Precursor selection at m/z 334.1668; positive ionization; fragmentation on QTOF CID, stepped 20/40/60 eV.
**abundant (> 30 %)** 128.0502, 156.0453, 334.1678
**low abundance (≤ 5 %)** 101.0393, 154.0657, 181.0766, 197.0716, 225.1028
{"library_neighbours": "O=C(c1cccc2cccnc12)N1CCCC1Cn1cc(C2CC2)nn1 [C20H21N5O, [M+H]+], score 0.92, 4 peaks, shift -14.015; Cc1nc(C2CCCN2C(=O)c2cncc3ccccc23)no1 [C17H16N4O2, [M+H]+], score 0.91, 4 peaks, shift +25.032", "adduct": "[M+H]+", "formula": "C19H19N5O", "fragments": "225.1028 C14H13N2O+; 156.0453 C10H6NO+; 128.0502 C9H6N+", "groups": "amide, benzene ring, pyridine, piperazine, pyrimidine", "smiles": "Cc1nccc(N2CCN(C(=O)c3ccc4cccnc4c3)CC2)n1", "name": "7-[4-(2-methylpyrimidin-4-yl)piperazine-1-carbonyl]quinoline"}
